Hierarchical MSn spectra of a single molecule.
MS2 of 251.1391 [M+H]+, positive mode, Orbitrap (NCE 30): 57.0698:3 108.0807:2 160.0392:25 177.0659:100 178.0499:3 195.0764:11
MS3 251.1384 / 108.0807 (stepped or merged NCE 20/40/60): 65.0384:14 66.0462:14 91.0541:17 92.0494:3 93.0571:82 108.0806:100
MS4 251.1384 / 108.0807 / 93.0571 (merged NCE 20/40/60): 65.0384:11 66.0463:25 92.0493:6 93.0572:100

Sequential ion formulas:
C13H19N2O3+, minus C6H9NO3 gives C7H10N+, minus CH3 gives C6H7N+
- Which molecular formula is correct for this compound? C13H18N2O3
- Tentative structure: Cc1ccc(C(=O)O)cc1NC(=O)NC(C)(C)C
